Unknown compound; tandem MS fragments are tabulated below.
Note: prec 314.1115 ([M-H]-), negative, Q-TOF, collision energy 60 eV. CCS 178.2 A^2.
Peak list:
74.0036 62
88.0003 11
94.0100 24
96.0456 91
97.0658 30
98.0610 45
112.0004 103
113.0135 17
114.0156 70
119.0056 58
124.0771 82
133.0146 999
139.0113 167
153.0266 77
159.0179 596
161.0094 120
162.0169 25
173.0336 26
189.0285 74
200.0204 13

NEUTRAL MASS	315.1195
FRAGMENTS	161.0094 C6H2F3NO-, 159.0179 C6H2F3N2-, 139.0113 C6HF2N2-, 133.0146 C5H2F3N-, 112.0004 C5F2N-
FORMULA	C14H16F3N3O2
GROUPS	amide; trifluoromethyl
SMILES	O=C(NC1CN(C(=O)c2c[nH]c(C(F)(F)F)c2)C1)C1CCC1
NAME	N-{1-[5-(trifluoromethyl)-1H-pyrrole-3-carbonyl]azetidin-3-yl}cyclobutanecarboxamide
